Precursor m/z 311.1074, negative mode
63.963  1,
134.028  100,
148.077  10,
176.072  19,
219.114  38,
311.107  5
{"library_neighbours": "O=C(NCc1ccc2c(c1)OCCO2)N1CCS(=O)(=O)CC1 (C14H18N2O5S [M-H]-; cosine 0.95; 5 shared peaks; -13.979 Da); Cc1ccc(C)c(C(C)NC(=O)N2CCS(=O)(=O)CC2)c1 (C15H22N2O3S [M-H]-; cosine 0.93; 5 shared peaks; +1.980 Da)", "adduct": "[M-H]-", "neutral_mass": "312.1144", "candidate_formulas": "C14H20N2O4S (+1.0 ppm), C20H15F3 (+6.7 ppm), C14H17FN2O5 (+8.1 ppm), C14H21ClN4S (-9.2 ppm), C11H24N2O4S2 (-9.8 ppm); 51 CHNOPSFCl formulas within 10 ppm", "formula": "C14H20N2O4S", "fragments": "219.114 C12H15N2O2-, 176.072 C10H10NO2-, 134.028 C4H8NO2S-", "groups": "sulfone; methoxy; urea; benzene ring", "name": "N-[(3-methoxy-5-methylphenyl)methyl]-1,1-dioxo-1lambda6-thiomorpholine-4-carboxamide", "smiles": "COc1cc(C)cc(CNC(=O)N2CCS(=O)(=O)CC2)c1", "instrument": "Bruker timsTOF Pro 2", "collision_energy": "20 eV", "ccs": "171.2"}
